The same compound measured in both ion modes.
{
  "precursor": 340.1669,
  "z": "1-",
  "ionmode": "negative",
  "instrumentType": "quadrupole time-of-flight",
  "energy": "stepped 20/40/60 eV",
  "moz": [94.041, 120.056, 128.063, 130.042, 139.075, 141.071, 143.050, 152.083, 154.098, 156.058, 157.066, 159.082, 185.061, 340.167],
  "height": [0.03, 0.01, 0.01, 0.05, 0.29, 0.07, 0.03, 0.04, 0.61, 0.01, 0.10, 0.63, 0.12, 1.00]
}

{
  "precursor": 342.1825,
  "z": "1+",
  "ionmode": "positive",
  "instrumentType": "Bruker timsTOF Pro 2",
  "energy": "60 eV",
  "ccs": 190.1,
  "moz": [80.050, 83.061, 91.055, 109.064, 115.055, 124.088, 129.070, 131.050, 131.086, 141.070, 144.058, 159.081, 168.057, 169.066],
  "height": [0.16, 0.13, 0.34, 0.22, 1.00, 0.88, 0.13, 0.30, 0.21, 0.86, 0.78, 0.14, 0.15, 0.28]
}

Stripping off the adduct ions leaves 341.1742 from 340.1669 as [M-H]-, 341.1752 from 342.1825 as [M+H]+.
- State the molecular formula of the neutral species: C19H23N3O3
- Which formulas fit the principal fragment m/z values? from the [M-H]- precursor, 185.061 C12H9O2-, 159.082 C11H11O-, 157.066 C11H9O-, 154.098 C7H12N3O-, 141.071 C11H9-
- Suggested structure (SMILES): COCCc1cc(NC(=O)C2CC23CCOc2ccccc23)n(C)n1
